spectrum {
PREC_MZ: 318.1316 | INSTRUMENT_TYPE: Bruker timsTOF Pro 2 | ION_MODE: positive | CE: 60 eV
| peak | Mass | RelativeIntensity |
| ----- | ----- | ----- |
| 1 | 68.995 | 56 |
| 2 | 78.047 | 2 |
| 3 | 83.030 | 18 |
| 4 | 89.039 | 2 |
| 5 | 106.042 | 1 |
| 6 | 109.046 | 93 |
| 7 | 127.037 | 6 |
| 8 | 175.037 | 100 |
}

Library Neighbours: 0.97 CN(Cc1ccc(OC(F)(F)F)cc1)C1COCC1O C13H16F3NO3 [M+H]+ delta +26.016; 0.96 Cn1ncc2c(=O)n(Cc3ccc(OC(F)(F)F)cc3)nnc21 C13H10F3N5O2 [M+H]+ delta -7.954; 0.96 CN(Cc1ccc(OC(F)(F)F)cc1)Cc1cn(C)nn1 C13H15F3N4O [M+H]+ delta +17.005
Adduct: [M+H]+
Formula: C15H18F3NO3
Precursor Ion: C15H19F3NO3+
Groups: tertiary amine, benzene ring, morpholine, trifluoromethyl
Smiles: FC(F)(F)Oc1ccc(CN2CCOCC23CCOC3)cc1
